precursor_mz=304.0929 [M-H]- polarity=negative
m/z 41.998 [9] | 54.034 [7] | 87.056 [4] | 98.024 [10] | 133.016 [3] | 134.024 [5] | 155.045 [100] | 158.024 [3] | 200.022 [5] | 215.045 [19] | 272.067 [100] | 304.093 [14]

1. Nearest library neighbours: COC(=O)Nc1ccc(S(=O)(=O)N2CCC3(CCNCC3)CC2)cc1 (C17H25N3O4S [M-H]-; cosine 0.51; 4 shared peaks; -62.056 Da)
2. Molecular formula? C14H15N3O5
3. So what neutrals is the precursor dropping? CH4O (methanol) to 272.067
4. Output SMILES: COC(=O)Nc1cccc(Oc2cc(=O)n(C)c(=O)n2C)c1
5. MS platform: Orbitrap ID-X
6. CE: merged NCE 20/30/60
